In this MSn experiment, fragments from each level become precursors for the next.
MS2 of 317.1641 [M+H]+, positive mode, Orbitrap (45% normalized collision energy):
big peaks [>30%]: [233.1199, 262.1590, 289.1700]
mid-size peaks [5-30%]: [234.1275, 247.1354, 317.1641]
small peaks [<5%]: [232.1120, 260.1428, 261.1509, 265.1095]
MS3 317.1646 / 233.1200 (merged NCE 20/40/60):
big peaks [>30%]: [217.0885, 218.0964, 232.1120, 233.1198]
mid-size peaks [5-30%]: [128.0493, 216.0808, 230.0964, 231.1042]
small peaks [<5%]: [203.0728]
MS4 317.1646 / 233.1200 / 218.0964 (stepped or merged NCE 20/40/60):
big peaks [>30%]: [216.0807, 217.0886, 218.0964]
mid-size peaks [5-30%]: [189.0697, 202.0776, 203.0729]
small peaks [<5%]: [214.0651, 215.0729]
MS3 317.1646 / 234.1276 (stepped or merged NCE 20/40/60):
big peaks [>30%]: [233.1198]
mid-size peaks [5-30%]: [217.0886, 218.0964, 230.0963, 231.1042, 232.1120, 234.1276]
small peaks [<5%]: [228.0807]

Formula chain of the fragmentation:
C21H21N2O+, minus C4H6NO gives C17H15N+, minus CH3 gives C16H12N+
C21H21N2O+, minus C4H5NO gives C17H16N+
formula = C21H20N2O
smiles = Cc1ccc(-c2cc(C(=O)NC3CC3)c3ccccc3n2)c(C)c1
